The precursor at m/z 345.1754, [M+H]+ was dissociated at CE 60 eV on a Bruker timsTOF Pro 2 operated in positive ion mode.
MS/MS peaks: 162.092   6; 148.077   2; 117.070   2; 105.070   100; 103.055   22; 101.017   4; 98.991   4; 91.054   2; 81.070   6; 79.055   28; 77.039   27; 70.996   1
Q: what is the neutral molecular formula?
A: C18H24N4OS
Q: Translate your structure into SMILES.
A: Cc1nnsc1C(=O)NCC1(NC(C)c2ccccc2)CCCC1
